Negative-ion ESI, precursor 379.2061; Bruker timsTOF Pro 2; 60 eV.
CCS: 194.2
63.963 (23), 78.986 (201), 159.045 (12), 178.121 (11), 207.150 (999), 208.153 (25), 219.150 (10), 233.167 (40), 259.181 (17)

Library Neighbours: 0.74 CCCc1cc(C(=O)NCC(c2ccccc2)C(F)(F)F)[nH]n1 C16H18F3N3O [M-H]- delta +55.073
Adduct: [M-H]-
Candidate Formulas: C20H32N2O3S (0.0 ppm), C20H30ClFN4 (-2.4 ppm), C18H29FN6S (-6.5 ppm), C17H36N2O3S2 (-8.8 ppm), C13H26F2N8O3 (+10.0 ppm); 51 CHNOPSFCl formulas within 10 ppm
Formula: C20H32N2O3S
Precursor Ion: C20H31N2O3S-
Smiles: N1(CC(=O)NC2C3CC4CC(C3)CC2C4)CCS(=O)(=O)CC1C1CCC1
